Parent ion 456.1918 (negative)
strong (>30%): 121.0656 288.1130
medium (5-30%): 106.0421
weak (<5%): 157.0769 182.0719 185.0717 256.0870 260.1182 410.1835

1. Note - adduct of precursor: [M+HCOO]-
2. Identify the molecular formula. C26H25N3O2
3. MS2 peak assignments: 288.1130 C18H14N3O-, 157.0769 C10H9N2-, 121.0656 C8H9O-
4. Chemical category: Quinolines and derivatives / Aminoquinolines and derivatives
5. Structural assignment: CCc1ccc(OCc2ccccc2C(=O)Nc2ccc3nc(C)cc(N)c3c2)cc1
6. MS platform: Orbitrap ID-X, MSn scans merged into one pseudo-MS2
7. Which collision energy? stepped or merged NCE 15/20/40/60
